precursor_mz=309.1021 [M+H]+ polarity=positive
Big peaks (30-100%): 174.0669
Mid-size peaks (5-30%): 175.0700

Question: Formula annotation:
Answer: C13H16N4O3S
Question: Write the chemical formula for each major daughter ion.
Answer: 174.0669 C9H8N3O+
Question: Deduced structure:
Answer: Cn1ncc(C(=O)NC2CCS(=O)(=O)C2)c1-n1cccc1
Question: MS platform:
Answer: Bruker timsTOF Pro 2
Question: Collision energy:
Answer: 20 eV
Question: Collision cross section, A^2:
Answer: 167.9
